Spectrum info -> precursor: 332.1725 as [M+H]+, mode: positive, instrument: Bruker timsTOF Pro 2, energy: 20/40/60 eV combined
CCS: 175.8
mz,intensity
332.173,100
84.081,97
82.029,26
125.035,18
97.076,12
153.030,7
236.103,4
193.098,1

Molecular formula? C16H21N5O3. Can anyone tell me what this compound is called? 1-{2-[3-(2-ethyl-1H-imidazol-1-yl)piperidin-1-yl]-2-oxoethyl}-1,2,3,4-tetrahydropyrimidine-2,4-dione. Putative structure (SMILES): CCc1nccn1C1CCCN(C(=O)Cn2ccc(=O)[nH]c2=O)C1.
